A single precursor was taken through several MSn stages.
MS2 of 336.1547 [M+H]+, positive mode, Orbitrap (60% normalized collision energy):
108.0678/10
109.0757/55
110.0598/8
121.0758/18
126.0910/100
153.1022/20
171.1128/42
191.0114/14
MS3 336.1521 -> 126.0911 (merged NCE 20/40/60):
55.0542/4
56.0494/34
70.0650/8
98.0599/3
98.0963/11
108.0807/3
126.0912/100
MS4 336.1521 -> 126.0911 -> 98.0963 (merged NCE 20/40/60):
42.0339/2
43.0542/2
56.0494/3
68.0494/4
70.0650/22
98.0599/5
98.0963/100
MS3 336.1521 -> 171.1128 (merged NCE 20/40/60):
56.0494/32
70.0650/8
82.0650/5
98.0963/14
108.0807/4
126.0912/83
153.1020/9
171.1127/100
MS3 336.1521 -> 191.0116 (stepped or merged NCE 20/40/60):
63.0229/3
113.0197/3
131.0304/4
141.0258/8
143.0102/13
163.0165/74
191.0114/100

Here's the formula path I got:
C16H22N3O5+ -(C9H10N2O4)-> C7H12NO+ -(CO)-> C6H12N+
C16H22N3O5+ -(C8H7NO3)-> C8H15N2O2+
Question: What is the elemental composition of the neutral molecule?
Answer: C16H21N3O5
Question: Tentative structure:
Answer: CC(C(=O)Nc1ccc2c(c1)OCO2)N1CCCC(O)(C(N)=O)C1
